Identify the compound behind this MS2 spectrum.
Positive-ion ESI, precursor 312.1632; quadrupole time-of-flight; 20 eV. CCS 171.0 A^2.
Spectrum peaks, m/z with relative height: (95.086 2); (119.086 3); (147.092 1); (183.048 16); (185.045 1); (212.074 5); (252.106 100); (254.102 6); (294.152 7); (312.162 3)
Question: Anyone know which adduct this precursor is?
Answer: [M+H]+
Question: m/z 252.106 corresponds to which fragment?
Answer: C13H18NO2S+
Question: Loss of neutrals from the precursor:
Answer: H2O (water) to 294.152
Question: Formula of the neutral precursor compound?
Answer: C16H25NO3S
Question: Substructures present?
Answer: alcohol, sulfonamide, benzene ring, pyrrolidine
Question: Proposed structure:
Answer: CCCc1ccc(S(=O)(=O)N2CCCC2CC(C)O)cc1
